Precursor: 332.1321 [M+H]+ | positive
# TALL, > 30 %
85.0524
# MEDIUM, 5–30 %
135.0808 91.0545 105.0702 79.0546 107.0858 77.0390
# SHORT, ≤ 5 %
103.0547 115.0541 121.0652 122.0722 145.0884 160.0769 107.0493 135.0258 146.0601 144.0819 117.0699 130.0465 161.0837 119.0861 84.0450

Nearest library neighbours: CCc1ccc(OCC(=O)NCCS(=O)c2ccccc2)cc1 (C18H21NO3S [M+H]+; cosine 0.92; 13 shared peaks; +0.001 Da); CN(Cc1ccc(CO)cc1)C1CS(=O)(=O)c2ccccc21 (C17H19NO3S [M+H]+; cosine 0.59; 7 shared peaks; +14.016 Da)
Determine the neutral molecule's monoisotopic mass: 331.1242
Molecular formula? C18H21NO3S
Key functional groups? amide; benzene ring
Identify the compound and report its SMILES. O=C(COc1cc(C)ccc1C)NCCS(=O)c1ccccc1
Instrument: Bruker timsTOF Pro 2
Which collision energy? 60 eV
CCS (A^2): 181.6
